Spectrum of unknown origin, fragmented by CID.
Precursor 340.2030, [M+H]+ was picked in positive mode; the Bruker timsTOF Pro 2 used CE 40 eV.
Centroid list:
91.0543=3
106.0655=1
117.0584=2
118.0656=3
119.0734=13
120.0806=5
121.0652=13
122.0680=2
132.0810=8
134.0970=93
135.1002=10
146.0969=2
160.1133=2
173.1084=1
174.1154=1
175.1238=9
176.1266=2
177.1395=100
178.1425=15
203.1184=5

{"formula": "C20H25N3O2", "smiles": "COc1cccc(CNC(=O)N2CCN(c3ccccc3C)CC2)c1"}
